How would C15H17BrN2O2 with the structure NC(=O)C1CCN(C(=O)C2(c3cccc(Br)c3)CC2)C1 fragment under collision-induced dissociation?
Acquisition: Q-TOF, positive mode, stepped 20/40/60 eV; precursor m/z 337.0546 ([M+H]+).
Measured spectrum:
strong (>30%): 116.063 [C9H8+]
medium (5-30%): 115.055 [C9H7+] 337.055 [C15H18BrN2O2+] 222.977 [C10H8BrO+] 194.981 [C9H8Br+]
Ion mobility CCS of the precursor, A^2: 168.8
